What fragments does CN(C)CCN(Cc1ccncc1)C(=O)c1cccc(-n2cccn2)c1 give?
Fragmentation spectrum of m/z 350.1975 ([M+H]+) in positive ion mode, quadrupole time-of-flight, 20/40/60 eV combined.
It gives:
92.0502 10 <C6H6N+>
116.0504 2 <C8H6N+>
143.0614 4 <C9H7N2+>
171.0568 3 <C10H7N2O+>
183.0800 4
234.1025 5
261.1141 10 <C16H13N4+>
262.1005 8 <C16H12N3O+>
305.1403 100 <C18H17N4O+>
350.1975 10 <C20H24N5O+>
